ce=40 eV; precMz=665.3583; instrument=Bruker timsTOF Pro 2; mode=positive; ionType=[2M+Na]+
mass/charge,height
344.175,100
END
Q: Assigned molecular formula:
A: C20H23N3O
